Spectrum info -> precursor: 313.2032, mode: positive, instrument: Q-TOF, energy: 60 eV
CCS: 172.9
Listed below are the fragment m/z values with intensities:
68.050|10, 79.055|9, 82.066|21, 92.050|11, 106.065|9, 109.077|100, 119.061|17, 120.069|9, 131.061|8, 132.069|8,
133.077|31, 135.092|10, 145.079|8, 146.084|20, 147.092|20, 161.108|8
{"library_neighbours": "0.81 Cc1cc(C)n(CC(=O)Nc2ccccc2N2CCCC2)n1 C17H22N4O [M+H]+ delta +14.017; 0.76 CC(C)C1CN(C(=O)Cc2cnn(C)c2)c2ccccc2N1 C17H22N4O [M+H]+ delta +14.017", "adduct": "[M+H]+", "formula": "C18H24N4O", "fragments": "147.092 C9H11N2+; 146.084 C9H10N2+; 135.092 C8H11N2+; 133.077 C8H9N2+; 119.061 C7H7N2+; 109.077 C6H9N2+; 92.050 C6H6N+; 82.066 C5H8N+", "smiles": "Cc1cc(C)n(CC(=O)N2c3ccccc3N(C)CCC2C)n1"}
